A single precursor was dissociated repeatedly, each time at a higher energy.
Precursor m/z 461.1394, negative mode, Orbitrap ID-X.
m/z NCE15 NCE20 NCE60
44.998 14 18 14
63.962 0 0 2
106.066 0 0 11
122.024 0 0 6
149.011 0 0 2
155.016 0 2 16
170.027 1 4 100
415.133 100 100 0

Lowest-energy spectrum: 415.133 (C21H23N2O5S-) on top. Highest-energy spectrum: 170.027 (C7H8NO2S-) on top.
Q: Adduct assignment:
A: [M+HCOO]-
Q: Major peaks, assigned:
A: 415.133 C21H23N2O5S-; 170.027 C7H8NO2S-; 155.016 C7H7O2S-; 106.066 C7H8N-
Q: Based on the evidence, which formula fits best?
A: C21H24N2O5S
Q: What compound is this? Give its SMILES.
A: c1cc(NC(=O)C2CCN(S(=O)(=O)c3ccc(C)cc3)CC2)cc2c1OCCO2
